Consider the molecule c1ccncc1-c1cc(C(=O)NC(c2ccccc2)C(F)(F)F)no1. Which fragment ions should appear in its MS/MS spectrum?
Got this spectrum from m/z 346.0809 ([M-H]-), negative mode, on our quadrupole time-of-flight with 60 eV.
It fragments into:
LARGE at m/z 103.029 / 127.032 / 145.041 [C8H5N2O-].
Ion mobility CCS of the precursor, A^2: 185.8
